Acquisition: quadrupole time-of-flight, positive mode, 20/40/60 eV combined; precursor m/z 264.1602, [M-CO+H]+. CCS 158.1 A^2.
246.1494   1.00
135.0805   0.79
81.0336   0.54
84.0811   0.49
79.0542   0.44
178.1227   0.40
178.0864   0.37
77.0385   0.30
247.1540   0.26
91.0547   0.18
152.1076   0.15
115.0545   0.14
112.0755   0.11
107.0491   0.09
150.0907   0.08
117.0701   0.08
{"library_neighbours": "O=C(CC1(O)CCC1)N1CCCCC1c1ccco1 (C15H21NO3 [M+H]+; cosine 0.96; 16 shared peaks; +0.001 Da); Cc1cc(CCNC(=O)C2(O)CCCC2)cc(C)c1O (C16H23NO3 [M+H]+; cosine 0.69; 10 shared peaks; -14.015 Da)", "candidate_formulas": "C9H18F5N5 (-1.4 ppm), C16H21NO4 (+2.7 ppm), C14H23F2NOS (+3.4 ppm), C10H22N5O3P (+6.2 ppm); 18 CHNOPSFCl formulas within 10 ppm", "formula": "C16H21NO4", "smiles": "C1CCCC2(C1)CCN(C(=O)c1ccoc1CC(=O)O)C2"}
